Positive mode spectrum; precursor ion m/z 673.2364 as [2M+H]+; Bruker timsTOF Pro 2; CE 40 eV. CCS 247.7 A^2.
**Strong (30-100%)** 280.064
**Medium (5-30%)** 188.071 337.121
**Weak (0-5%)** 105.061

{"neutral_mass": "336.1144", "formula": "C16H20N2O4S", "fragments": "280.064 C13H14NO4S+, 188.071 C11H10NO2+", "smiles": "CN(C(=O)c1ccc(C(=O)NC2CC2)cc1)C1CCS(=O)(=O)C1"}
